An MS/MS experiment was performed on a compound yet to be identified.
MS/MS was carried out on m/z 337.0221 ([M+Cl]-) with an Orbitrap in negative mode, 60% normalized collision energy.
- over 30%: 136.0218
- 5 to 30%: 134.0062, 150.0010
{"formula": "C15H11FN2O2S", "smiles": "O=C(Cn1c(=O)sc2ccccc21)Nc1cccc(F)c1"}
